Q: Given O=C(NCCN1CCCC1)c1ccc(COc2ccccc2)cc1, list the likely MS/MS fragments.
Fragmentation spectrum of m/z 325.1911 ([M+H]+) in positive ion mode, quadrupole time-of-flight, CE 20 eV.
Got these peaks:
idx,Peak m/z,rel. int.,assignment
1,325.192,100.0,C20H25N2O2+
2,254.118,87.3,C16H16NO2+
3,161.084,13.7,C10H11NO+
4,232.158,7.9,C14H20N2O+
CCS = 191.4
